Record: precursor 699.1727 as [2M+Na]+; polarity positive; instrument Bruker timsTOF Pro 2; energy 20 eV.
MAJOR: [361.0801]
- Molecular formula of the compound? C13H17F3N2O3S
